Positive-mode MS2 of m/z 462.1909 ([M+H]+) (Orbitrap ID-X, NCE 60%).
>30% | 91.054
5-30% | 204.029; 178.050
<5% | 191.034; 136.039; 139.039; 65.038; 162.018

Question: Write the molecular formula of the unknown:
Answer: C27H27NO6
Question: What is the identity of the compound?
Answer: benzyl 2-amino-4-(2-butoxyphenyl)-7-methyl-5-oxo-4H,5H-pyrano[4,3-b]pyran-3-carboxylate
Question: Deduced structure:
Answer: CCCCOc1ccccc1C1C(C(=O)OCc2ccccc2)=C(N)Oc2cc(C)oc(=O)c21
